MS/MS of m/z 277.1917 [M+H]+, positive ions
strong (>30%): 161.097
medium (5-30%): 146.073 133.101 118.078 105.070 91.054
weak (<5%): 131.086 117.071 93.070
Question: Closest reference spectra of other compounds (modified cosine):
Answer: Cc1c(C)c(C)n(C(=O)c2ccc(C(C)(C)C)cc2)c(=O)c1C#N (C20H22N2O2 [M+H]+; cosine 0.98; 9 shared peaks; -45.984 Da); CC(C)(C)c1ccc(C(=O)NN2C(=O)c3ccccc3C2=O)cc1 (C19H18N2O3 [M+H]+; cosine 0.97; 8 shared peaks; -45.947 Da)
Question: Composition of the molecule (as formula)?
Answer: C16H24N2O2
Question: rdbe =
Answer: 6
Question: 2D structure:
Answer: CCCNC(=O)CNC(=O)c1ccc(C(C)(C)C)cc1
Question: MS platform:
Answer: Bruker timsTOF Pro 2
Question: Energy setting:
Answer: 40 eV
Question: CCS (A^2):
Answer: 176.6
